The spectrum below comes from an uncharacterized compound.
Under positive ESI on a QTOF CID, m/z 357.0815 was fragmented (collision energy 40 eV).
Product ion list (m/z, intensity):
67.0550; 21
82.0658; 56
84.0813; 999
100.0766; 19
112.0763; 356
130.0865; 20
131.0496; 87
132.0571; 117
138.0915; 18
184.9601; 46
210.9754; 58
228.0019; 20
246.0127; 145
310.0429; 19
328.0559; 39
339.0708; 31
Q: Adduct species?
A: [M+H]+
Q: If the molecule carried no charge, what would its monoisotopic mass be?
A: 356.0736
Q: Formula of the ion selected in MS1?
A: C15H22BrN2O3+
Q: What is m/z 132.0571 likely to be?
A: C9H8O+
Q: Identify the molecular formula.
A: C15H21BrN2O3
Q: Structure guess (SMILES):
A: C(O)(CNC(=O)C1(C)CCNC1)COc1ccccc1Br
Q: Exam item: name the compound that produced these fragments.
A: N-[3-(2-bromophenoxy)-2-hydroxypropyl]-3-methylpyrrolidine-3-carboxamide
